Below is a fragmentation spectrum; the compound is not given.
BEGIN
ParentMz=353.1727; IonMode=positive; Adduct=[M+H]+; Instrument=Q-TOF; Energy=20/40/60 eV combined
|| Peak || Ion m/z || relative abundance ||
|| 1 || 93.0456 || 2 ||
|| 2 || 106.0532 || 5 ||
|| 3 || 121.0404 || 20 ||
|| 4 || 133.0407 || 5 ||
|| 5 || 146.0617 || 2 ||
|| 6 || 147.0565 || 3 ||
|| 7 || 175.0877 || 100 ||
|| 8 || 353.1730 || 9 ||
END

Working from [M+H]+: M = 353.1727 - 1.0073 = 352.1654 Da.
Mass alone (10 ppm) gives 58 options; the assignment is C18H20N6O2, error +1.8 ppm, RDBE 12.
Working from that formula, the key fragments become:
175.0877 C10H11N2O+, loss of C8H10N4O
133.0407 C7H5N2O+, loss of C11H16N4O
121.0404 C6H5N2O+, loss of C12H16N4O
106.0532 C6H6N2+, loss of C12H15N4O2
Fragment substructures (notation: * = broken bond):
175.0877 *C(=O)c1ccc(NCC2CC2)nc1
106.0532 *CNc1ccc(*)cn1
Output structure O=C(NCCc1nnc(-c2ccco2)[nH]1)c1ccc(NCC2CC2)nc1, formula C18H20N6O2.
